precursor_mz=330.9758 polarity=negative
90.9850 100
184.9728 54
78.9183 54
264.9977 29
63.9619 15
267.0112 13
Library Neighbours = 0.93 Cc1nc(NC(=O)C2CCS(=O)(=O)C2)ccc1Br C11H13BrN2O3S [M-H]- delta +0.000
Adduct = [M-H]-
Formula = C11H13BrN2O3S
Fragments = 264.9977 C11H10BrN2O-; 184.9728 C6H6BrN2-; 90.9850 C2H3O2S-; 78.9183 Br-; 63.9619 O2S-
Groups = amide; sulfone; pyridine; aryl bromide
Smiles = Cc1cc(NC(=O)C2CCS(=O)(=O)C2)ncc1Br
Instrument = Bruker timsTOF Pro 2
Collision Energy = 40 eV
Ccs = 189.2
